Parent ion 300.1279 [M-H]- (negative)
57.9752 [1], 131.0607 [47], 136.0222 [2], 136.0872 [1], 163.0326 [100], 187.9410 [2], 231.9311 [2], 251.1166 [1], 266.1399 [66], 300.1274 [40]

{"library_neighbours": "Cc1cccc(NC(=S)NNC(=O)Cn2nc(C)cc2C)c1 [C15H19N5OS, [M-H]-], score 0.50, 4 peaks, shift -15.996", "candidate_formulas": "C15H19N5S (-3.1 ppm), C7H18ClF2N9 (+3.3 ppm), C9H24ClN5O2S (+4.2 ppm), C15H16FN5O (+4.3 ppm), C11H21F2NO6 (+4.9 ppm); 15 CHNOPSFCl formulas within 5 ppm", "formula": "C15H19N5S", "fragments": "163.0326 C8H7N2S-", "groups": "aniline nitrogen; benzene ring", "smiles": "Cc1ccc(NC(=S)NN(C)c2nc(C)cnc2C)cc1", "instrument": "Orbitrap ID-X", "collision_energy": "20% (normalized)"}
